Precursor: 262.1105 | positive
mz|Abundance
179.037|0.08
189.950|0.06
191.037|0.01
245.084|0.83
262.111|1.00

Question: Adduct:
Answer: [M+H]+
Question: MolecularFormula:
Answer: C14H16ClN3
Question: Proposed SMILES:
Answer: NC(CNc1ccnc2cc(Cl)ccc12)C1CC1
Question: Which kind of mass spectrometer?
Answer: Orbitrap ID-X
Question: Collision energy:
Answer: 20% (normalized)
